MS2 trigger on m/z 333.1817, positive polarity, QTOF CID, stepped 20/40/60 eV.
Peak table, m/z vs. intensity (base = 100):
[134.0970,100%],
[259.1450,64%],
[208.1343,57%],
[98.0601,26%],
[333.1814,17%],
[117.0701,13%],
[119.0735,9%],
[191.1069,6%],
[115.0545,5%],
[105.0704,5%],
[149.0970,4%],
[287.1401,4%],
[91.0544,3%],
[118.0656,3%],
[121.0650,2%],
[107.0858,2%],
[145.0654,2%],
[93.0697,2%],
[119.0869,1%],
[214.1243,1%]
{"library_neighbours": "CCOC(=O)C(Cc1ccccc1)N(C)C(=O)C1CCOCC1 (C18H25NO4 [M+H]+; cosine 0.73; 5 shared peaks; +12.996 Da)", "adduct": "[M+H]+", "formula": "C18H24N2O4", "fragments": "259.1450 C15H19N2O2+; 208.1343 C12H18NO2+; 191.1069 C12H15O2+; 134.0970 C9H12N+; 117.0701 C9H9+; 115.0545 C9H7+; 105.0704 C8H9+; 98.0601 C5H8NO+", "diagnostic_ions": "91.0544 = benzyl/tropylium", "rdbe": "8", "groups": "ester; amide; lactam; benzene ring", "smiles": "CCOC(=O)C(Cc1ccc(C)cc1)NC(=O)C1CCCC(=O)N1", "name": "ethyl 3-(4-methylphenyl)-2-{[(2R)-6-oxopiperidin-2-yl]formamido}propanoate"}
